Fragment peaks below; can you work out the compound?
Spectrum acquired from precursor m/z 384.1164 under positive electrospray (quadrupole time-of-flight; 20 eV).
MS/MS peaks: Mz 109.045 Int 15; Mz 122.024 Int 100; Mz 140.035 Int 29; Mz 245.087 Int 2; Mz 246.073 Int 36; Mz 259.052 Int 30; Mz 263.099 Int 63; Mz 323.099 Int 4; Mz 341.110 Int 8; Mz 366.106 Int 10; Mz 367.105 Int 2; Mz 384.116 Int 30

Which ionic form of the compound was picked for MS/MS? [M+H]+
What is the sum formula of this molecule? C20H15F2N3O3
Structural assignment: NC(=O)c1ccc(NC(=O)c2cccnc2OCc2ccccc2F)cc1F
What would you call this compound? N-(4-carbamoyl-3-fluorophenyl)-2-[(2-fluorophenyl)methoxy]pyridine-3-carboxamide
